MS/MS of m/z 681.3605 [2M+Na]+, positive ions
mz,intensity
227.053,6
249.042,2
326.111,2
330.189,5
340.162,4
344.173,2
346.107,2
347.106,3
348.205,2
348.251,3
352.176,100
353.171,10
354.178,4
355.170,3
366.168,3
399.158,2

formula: C17H23N5O2
smiles: Cn1ncc2c(=O)[nH]c(CCC(=O)N3CC(C4CCCC4)C3)nc21
name: 6-[3-(3-cyclopentylazetidin-1-yl)-3-oxopropyl]-1-methyl-1H,4H,5H-pyrazolo[3,4-d]pyrimidin-4-one
instrument: Bruker timsTOF Pro 2
collision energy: stepped 20/40/60 eV
